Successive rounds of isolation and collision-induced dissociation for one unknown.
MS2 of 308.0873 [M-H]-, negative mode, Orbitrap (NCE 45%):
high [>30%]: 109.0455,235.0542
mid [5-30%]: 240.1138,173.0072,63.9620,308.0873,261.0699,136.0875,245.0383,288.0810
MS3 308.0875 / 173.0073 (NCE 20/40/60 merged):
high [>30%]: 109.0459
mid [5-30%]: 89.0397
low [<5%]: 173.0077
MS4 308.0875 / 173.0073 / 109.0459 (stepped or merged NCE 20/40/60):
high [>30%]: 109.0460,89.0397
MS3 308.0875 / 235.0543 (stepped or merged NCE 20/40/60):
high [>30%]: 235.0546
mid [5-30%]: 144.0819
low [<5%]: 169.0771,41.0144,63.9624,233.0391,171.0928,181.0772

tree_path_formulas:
C14H15FN3O2S-, minus C7H9N3 gives C7H6FO2S-, minus O2S gives C7H6F-
Question: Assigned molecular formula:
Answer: C14H16FN3O2S
Question: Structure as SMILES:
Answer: Cn1nc2c(c1NS(=O)(=O)c1ccc(C)cc1F)CCC2
